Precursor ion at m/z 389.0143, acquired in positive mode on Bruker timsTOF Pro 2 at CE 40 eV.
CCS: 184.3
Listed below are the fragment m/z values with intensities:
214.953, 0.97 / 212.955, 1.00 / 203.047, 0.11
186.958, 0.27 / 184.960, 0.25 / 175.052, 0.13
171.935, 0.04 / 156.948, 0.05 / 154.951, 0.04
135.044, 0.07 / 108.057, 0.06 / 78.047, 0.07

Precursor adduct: [M+H]+. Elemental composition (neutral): C17H13BrN2O4. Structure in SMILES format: COc1ccc(Br)c(C(=O)Nc2ccc3c(c2)C(=O)N(C)C3=O)c1.
